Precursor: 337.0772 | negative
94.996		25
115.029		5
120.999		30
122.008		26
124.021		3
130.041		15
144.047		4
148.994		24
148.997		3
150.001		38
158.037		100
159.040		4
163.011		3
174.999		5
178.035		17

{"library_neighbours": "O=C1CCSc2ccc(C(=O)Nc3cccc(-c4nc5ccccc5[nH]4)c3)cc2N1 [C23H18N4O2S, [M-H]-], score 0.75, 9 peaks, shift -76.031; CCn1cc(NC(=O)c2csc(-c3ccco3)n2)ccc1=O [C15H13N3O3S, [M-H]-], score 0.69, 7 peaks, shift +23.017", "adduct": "[M-H]-", "candidate_formulas": "C17H14N4O2S (+2.2 ppm), C9H18F4N4OS2 (-4.0 ppm), C10H16F5N2O3P (+7.7 ppm), C13H16F2O8 (+9.3 ppm); 104 CHNOPSFCl formulas within 10 ppm", "formula": "C17H14N4O2S", "fragments": "178.035 C9H8NOS-; 158.037 C8H4N3O-; 130.041 C7H4N3-; 122.008 C6H4NS-; 120.999 C6H3NS-", "rdbe": "13", "smiles": "O=C1CCSc2ccc(C(=O)Nc3ccc4[nH]ncc4c3)cc2N1", "instrument": "Bruker timsTOF Pro 2", "collision_energy": "60 eV", "ccs": "185.8"}
